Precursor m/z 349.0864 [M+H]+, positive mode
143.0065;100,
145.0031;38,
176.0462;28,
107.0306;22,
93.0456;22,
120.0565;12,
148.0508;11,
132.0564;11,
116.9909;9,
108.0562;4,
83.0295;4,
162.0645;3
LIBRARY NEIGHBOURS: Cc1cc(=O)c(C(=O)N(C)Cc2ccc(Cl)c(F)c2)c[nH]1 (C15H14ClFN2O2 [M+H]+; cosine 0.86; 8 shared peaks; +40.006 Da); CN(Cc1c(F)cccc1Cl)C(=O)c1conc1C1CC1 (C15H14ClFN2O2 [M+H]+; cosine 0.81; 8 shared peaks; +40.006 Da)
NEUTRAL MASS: 348.0789
CANDIDATE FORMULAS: C16H14ClFN4O2 (+0.6 ppm), C18H18Cl2N2O (-1.4 ppm), C13H20N2O5S2 (-6.4 ppm), C16H19ClF2O2S (+8.3 ppm); 111 CHNOPSFCl formulas within 10 ppm
FORMULA: C16H14ClFN4O2
NAME: N-[(4-chloro-3-fluorophenyl)methyl]-4-hydroxy-N,1-dimethyl-1H-pyrazolo[3,4-b]pyridine-5-carboxamide
SMILES: CN(Cc1ccc(Cl)c(F)c1)C(=O)c1cnc2c(cnn2C)c1O
INSTRUMENT: Bruker timsTOF Pro 2
COLLISION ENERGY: 60 eV
CCS: 180.6
